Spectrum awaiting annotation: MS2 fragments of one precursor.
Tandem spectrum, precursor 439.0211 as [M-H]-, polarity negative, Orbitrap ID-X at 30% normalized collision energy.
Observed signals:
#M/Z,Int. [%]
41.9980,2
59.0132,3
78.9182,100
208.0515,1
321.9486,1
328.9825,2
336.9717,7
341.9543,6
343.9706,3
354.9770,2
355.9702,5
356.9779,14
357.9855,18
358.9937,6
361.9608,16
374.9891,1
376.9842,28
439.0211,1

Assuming [M-H]-, what neutral mass results? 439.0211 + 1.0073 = 440.0284 Da.
Allowing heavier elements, C17H15BrF2N4O3 fits at -2.7 ppm (RDBE 11).
My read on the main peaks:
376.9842 C15H8BrF2N4O-, loss of C2H6O2
358.9937 C15H9BrFN4O-, loss of C2H5FO2
356.9779 C15H7BrFN4O-, loss of C2H7FO2
336.9717 C15H6BrN4O-, loss of C2H8F2O2
The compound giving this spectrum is Binimetinib, C17H15BrF2N4O3, SMILES Cn1cnc2c(F)c(Nc3ccc(Br)cc3F)c(C(=O)NOCCO)cc21.
